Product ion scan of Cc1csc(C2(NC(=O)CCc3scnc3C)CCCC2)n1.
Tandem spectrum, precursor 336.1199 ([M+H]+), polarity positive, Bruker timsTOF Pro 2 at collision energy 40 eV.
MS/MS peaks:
intense (over 30%): 166.0691 [C9H12NS+]. moderate (5 to 30%): 100.0216 [C4H6NS+] 112.0218 [C5H6NS+] 138.0372 [C7H8NS+]. faint (up to 5%): 164.0529 [C9H10NS+] 168.0650.
CCS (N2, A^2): 171.2
